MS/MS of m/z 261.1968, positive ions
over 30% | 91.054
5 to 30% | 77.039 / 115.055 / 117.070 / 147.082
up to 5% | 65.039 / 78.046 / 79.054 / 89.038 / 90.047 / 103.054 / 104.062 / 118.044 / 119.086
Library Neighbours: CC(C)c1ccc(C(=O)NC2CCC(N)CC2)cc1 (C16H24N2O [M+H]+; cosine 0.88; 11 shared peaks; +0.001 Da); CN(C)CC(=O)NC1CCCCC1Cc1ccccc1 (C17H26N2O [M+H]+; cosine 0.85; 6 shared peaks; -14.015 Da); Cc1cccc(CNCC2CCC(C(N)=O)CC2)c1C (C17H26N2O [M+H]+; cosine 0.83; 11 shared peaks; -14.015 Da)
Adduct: [M+H]+
Formula: C16H24N2O
Diagnostic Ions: 91.054 = benzyl/tropylium; 77.039 = phenyl
Smiles: CCCc1ccc(C(=O)N2CCC(N)CC2C)cc1
Instrument: Bruker timsTOF Pro 2
Collision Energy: 60 eV
Ccs: 165.9
